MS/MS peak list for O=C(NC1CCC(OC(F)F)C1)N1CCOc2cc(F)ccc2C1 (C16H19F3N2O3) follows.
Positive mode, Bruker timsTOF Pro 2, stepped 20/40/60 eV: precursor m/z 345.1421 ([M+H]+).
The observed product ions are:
+++ [over 30%]: 168.083 277.135 [C15H18FN2O2+]
++ [5 to 30%]: 87.056 [C3H7N2O+] 123.061 [C5H9F2O+] 125.041 139.056 [C8H8FO+] 151.056 194.062 [C7H10F2NO3+] 211.089 [C7H13F2N2O3+]
+ [up to 5%]: 109.045 [C7H6F+]
